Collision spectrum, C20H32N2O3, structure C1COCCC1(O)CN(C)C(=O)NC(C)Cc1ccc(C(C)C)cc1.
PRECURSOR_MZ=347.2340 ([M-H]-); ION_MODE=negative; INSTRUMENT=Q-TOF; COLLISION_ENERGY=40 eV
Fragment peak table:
86.062,100 "C4H8NO-"; 96.081,4 "C6H10N-"; 133.102,10 "C10H13-"; 144.104,37 "C7H14NO2-"
